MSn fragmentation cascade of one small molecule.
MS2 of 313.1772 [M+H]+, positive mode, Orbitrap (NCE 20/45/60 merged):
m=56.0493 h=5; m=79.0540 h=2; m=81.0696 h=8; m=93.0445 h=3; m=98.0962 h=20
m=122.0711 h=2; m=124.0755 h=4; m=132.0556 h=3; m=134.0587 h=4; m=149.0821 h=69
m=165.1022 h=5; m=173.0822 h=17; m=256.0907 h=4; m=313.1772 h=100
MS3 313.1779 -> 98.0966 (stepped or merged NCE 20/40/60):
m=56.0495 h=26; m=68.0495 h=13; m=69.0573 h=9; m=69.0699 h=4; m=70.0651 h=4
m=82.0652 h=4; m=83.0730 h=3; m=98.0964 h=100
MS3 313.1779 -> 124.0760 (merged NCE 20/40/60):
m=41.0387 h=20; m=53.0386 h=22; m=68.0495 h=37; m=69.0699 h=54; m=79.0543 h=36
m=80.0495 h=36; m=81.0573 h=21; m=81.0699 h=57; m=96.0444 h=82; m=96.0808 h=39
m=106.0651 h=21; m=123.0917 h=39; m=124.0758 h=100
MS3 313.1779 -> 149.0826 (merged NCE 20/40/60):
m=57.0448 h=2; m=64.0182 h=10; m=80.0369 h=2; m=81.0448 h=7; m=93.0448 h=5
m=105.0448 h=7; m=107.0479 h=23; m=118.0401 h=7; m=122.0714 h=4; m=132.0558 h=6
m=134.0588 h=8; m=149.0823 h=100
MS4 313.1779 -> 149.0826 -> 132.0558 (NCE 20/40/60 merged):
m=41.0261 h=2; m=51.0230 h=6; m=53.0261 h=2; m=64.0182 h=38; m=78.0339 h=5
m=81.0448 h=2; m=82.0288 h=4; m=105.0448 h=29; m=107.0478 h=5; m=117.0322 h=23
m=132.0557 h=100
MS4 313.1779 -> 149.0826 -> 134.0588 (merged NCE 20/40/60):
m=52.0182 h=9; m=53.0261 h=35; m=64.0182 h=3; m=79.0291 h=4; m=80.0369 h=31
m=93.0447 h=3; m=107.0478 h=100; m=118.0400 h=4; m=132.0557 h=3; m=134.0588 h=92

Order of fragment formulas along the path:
C16H21N6O+ -(C10H9N5O)-> C6H12N+
C16H21N6O+ -(C9H11N5)-> C7H10NO+
C16H21N6O+ -(C9H12N2O)-> C7H9N4+ -(H3N)-> C7H6N3+
C16H21N6O+ -(C9H12N2O)-> C7H9N4+ -(CH3)-> C6H6N4+
1. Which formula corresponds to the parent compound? C16H20N6O
2. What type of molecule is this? Piperidines / N-acylpiperidines
3. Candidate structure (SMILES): CC1CCN(C(=O)CC#N)CC1N(C)c1ncnc2[nH]ccc12
4. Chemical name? Tofacitinib
